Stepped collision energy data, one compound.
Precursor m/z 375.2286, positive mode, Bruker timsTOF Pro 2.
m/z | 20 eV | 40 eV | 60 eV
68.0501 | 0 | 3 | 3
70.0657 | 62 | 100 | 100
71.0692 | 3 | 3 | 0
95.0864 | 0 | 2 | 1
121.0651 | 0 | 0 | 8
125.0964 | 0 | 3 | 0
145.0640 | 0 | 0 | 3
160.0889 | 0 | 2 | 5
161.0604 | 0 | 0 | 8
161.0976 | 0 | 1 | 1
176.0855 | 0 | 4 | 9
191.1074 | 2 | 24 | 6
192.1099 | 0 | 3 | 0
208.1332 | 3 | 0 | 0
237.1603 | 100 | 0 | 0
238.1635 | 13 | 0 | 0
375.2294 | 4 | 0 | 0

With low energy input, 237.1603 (C13H21N2O2+) is the prominent product ion; with high energy input, 70.0657 (C4H8N+) is.
1. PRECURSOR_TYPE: [M+H]+
2. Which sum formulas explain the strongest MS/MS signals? 237.1603 C13H21N2O2+; 191.1074 C12H15O2+; 70.0657 C4H8N+
3. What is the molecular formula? C21H30N2O4
4. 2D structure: COc1ccc(C2CCCN2C(=O)NC2C3CCOC3C2(C)C)c(OC)c1
